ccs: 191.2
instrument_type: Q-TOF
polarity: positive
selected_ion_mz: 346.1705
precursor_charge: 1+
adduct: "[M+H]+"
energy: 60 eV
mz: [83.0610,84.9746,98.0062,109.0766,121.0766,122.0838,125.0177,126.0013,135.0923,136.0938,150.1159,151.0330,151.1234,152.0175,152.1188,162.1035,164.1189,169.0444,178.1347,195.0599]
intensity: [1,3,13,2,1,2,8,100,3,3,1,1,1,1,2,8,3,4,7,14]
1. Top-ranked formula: C17H23N5OS
2. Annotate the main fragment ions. 195.0599 C9H11N2OS+, 126.0013 C5H4NOS+, 98.0062 C4H4NS+
3. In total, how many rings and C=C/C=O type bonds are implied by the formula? 9
4. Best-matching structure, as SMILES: Cc1cc(N2CCN(C(=O)c3csc(C)n3)CC2)nc(C(C)C)n1
5. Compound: 4-methyl-6-[4-(2-methyl-1,3-thiazole-4-carbonyl)piperazin-1-yl]-2-(propan-2-yl)pyrimidine
